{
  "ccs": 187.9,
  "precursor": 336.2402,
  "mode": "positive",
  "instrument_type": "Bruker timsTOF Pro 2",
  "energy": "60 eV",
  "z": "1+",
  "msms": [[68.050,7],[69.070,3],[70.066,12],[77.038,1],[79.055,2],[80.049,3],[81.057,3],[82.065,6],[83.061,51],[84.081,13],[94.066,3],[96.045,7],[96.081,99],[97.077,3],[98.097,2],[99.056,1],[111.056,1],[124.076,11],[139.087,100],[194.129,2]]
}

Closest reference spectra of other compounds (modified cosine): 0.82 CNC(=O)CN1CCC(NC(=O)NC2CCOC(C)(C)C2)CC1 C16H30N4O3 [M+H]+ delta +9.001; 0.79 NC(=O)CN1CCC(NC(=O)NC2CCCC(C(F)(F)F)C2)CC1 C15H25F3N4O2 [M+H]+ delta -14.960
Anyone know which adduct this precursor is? [M+H]+
Elemental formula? C17H29N5O2
2D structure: N#CCCNC(=O)CN1CCC(NC(=O)NC2CCCCC2)CC1
